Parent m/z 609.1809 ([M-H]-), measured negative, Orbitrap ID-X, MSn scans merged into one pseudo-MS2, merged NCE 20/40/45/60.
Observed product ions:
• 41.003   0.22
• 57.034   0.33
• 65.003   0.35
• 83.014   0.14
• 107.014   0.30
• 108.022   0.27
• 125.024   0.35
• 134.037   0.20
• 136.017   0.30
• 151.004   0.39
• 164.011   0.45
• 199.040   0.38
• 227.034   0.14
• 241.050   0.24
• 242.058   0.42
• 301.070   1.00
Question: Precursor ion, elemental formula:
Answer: C28H33O15-
Question: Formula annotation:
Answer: C28H34O15
Question: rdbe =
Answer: 12
Question: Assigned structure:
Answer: O=C1CC(c2ccc(OC)c(O)c2)Oc2cc(OC3OC(CO)C(O)C(O)C3OC3OC(C)C(O)C(O)C3O)cc(O)c21
Question: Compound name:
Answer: Neohesperidin
